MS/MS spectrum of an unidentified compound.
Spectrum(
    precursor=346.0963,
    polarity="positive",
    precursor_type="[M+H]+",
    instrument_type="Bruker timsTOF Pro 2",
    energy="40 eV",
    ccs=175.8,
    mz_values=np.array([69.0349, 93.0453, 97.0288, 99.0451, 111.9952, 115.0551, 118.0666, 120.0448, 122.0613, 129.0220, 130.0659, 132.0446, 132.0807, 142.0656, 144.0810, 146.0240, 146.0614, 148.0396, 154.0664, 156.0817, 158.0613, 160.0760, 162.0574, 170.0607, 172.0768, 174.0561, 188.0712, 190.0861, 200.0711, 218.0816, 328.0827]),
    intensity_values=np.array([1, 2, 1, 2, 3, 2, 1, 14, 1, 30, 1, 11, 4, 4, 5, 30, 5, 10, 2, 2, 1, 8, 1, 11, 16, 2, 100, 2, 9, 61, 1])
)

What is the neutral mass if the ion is [M+H]+? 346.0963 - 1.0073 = 345.0890 Da.
Elemental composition C17H16ClN3O3 (+2.9 ppm, RDBE 11), picked from 85 formulas within 10 ppm.
Going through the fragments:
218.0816 C12H12NO3+, loss of C5H5ClN2
188.0712 C11H10NO2+, loss of C6H7ClN2O
172.0768 C11H10NO+, loss of C6H7ClN2O2
146.0240 C8H4NO2+, loss of C9H13ClN2O
129.0220 C5H6ClN2+, loss of C12H11NO3
Suggested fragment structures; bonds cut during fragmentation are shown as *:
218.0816 *C(=O)c1ccccc1NC(=O)C1CCOC1
188.0712 *c1ccccc1NC(=O)C1CCOC1
146.0240 *C(=O)Nc1ccccc1C(*)=O
129.0220 *Nc1ccc(Cl)cn1
Formula C17H16ClN3O3 - structure O=C(Nc1ccc(Cl)cn1)c1ccccc1NC(=O)C1CCOC1.
